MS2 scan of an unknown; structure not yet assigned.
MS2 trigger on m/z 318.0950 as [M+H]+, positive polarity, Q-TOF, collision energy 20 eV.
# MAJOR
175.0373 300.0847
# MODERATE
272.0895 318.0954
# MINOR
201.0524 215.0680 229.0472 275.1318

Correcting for [M+H]+, the parent compound comes out at 318.0950 - 1.0073 = 317.0877 Da.
Formula: C14H14F3NO4, +0.7 ppm, RDBE 7 (one of 58 candidates at 10 ppm).
Explaining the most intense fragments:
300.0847 C14H13F3NO3+, loss of water (H2O)
272.0895 C13H13F3NO2+, loss of formic acid (or H2O + CO) (CH2O2)
175.0373 C8H6F3O+, loss of C6H9NO3
Explained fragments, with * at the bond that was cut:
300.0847 *C(=O)C1CC1C(=O)N(C)Cc1cccc(OC(F)(F)F)c1
272.0895 *C1CC1C(=O)N(C)Cc1cccc(OC(F)(F)F)c1
175.0373 *Cc1cccc(OC(F)(F)F)c1
This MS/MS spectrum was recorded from CN(Cc1cccc(OC(F)(F)F)c1)C(=O)C1CC1C(=O)O, which has the formula C14H14F3NO4.
